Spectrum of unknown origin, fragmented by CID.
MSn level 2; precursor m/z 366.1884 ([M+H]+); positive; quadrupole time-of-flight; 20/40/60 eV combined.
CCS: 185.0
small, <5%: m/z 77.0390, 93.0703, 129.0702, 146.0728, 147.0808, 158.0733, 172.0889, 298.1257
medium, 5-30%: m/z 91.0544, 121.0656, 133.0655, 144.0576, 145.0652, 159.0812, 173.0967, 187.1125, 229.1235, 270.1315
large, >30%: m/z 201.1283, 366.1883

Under [M+H]+, neutral M equals 366.1884 - 1.0073 = 365.1811 Da.
Neutral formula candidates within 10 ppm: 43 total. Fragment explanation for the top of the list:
C15H23N7O4 -0.1 ppm, 100%
C20H25F2NO3 +2.4 ppm, 100%
C19H27NO6 -7.4 ppm, 100%
Fragment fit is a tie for C20H25F2NO3 and C15H23N7O4. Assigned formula C20H25F2NO3 (+2.4 ppm, RDBE 8).
Here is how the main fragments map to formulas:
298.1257 C15H18F2NO3+, loss of C5H8
270.1315 C14H18F2NO2+, loss of C6H8O
147.0808 C10H11O+, loss of C10H15F2NO2
146.0728 C10H10O+, loss of C10H16F2NO2
145.0652 C10H9O+, loss of C10H17F2NO2
129.0702 C10H9+, loss of C10H17F2NO3
93.0703 C7H9+, loss of C13H17F2NO3
91.0544 C7H7+, loss of C13H19F2NO3
77.0390 C6H5+, loss of C14H21F2NO3; phenyl
Candidate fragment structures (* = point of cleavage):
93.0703 *C1(*)CC2(CCC2)C1
91.0544 *C1(*)CC2(CCC2)C1
77.0390 *c1ccc(*)cc1
Record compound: (3S)-3-(difluoromethoxy)-1-[2-(4-methoxyphenyl)spiro[3.3]heptane-2-carbonyl]pyrrolidine [C20H25F2NO3] COc1ccc(C2(C(=O)N3CCC(OC(F)F)C3)CC3(CCC3)C2)cc1
